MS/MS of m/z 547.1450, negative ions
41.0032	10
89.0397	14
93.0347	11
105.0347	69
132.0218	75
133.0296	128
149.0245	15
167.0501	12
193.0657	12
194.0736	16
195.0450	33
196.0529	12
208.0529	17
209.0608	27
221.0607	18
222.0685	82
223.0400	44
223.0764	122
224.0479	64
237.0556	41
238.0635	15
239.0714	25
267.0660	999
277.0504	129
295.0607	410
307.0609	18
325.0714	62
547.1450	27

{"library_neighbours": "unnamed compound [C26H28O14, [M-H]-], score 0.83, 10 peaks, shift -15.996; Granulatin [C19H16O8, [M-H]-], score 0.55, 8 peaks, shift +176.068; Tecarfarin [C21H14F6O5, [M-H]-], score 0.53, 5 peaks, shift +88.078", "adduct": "[M-H]-", "formula": "C26H28O13", "fragments": "295.0607 C17H11O5-, 277.0504 C17H9O4-, 267.0660 C16H11O4-", "class": "Isoflavonoids", "smiles": "O=c1c(-c2ccc(O)cc2)coc2c(C3OC(COC4OCC(O)C(O)C4O)C(O)C(O)C3O)c(O)ccc12", "name": "Puerarin 6''-O-xyloside", "main_genus": "Pueraria", "instrument": "Orbitrap ID-X, MSn scans merged into one pseudo-MS2", "collision_energy": "NCE 20/40/45/60 merged"}
